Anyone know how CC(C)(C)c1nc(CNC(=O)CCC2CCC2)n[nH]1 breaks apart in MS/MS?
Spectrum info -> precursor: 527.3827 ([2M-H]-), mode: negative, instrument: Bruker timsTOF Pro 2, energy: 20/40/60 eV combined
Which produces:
mass/charge: 263.1884, 153.1139, 126.0933
Rel. Int.: 100, 11, 9
